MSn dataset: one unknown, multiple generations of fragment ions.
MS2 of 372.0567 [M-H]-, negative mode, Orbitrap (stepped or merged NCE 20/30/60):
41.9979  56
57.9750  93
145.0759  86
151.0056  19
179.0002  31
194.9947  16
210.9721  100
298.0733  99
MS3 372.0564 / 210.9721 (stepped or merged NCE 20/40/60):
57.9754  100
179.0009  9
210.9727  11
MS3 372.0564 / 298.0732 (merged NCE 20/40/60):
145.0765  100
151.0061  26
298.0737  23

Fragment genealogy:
C18H15ClN3O2S-, minus C2H2OS gives C16H13ClN3O-
Which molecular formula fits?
C18H16ClN3O2S
SMILES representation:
C1(=O)CSC(=NNC(=O)c2ccccc2Cl)N1c1cc(C)ccc1C
